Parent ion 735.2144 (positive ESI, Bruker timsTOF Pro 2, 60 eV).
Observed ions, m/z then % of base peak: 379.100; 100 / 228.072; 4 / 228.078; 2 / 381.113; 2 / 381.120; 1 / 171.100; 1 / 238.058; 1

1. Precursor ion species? [2M+Na]+
2. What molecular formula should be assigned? C17H16N4O5
3. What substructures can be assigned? amide, imide, urea, benzene ring, furan
4. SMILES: O=C(CNC(=O)c1ccco1)Nc1cccc(CN2C(=O)CNC2=O)c1
5. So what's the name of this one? N-{3-[(2,5-dioxoimidazolidin-1-yl)methyl]phenyl}-2-[(furan-2-yl)formamido]acetamide
